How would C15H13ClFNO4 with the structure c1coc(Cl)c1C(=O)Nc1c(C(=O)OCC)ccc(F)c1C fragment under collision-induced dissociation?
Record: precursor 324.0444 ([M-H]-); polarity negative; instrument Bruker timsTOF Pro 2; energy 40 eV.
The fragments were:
> 30 %: 100.9805 150.0347
5–30 %: 65.0035 130.0289 171.0484 172.0600 234.0126 244.0783
CCS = 166.7
